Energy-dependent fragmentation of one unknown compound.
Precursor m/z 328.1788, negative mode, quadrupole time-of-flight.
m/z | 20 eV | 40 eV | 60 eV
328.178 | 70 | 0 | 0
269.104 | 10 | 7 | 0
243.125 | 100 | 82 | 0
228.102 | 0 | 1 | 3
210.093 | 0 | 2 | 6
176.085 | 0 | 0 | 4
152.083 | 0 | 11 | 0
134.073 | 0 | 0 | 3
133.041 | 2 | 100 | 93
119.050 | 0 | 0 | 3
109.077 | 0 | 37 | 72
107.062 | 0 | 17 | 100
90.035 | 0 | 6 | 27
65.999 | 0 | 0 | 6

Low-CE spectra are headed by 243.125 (C13H15N4O-); high-CE spectra are headed by 107.062 (C6H7N2-).
In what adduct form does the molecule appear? [M-H]-
Note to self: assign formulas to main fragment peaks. 269.104 C14H13N4O2-; 243.125 C13H15N4O-; 152.083 C7H10N3O-; 133.041 C7H5N2O-; 109.077 C6H9N2-; 107.062 C6H7N2-; 90.035 C6H4N-
Identify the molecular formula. C17H23N5O2
Annotated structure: c1(NC(=O)c2c(C)nn(C)c2C)cccc(NC(=O)NC(C)C)c1
